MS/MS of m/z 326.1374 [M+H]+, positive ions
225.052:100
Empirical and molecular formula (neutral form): C17H18F3NO2
Exercise: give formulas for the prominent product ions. 225.052 C12H8F3O+
Calculate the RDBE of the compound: 8
Tentative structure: FC(F)(F)c1cccc(-c2ccc(CNCC3CCCO3)o2)c1
Instrument: Orbitrap ID-X
Energy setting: NCE 15
